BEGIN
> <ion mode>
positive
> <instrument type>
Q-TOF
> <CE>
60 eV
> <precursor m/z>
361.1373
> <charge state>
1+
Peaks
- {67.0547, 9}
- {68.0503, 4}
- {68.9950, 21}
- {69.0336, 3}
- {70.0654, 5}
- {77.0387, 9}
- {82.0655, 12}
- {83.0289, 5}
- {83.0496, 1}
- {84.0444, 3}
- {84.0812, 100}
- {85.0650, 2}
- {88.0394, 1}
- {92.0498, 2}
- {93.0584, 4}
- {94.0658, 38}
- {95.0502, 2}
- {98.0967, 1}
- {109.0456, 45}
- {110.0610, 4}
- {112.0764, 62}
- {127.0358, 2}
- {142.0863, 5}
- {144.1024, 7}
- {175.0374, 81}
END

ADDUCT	[M+H]+
CANDIDATE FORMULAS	C16H19F3N2O4 (+0.9 ppm), C13H20F4N2O5 (-2.3 ppm), C20H22FO3P (+2.7 ppm), C22H17FN2O2 (+7.3 ppm); 95 CHNOPSFCl formulas within 10 ppm
FORMULA	C16H19F3N2O4
RDBE	7
GROUPS	ester; methoxy; urea; benzene ring; piperidine; trifluoromethyl
SMILES	COC(=O)C1CCN(C(=O)NCc2ccc(OC(F)(F)F)cc2)CC1
NAME	methyl 1-({[4-(trifluoromethoxy)phenyl]methyl}carbamoyl)piperidine-4-carboxylate
